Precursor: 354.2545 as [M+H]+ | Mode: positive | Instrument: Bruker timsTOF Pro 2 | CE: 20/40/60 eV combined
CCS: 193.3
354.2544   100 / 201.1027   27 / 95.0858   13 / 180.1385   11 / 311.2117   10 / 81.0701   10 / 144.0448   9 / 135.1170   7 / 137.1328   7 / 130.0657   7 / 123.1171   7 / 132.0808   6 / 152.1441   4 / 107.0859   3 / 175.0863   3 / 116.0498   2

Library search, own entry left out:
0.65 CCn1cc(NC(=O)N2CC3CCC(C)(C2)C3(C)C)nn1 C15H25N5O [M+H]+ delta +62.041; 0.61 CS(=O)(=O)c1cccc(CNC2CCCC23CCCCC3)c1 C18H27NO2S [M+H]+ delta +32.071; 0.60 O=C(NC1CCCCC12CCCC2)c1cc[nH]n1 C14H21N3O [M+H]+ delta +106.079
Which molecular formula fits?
C22H31N3O
Q: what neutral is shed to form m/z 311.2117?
C2H5N
Candidate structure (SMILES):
CC1(C)CC2CC(C)(CN2C(=O)c2ccc3c(ccn3CCCN)c2)C1
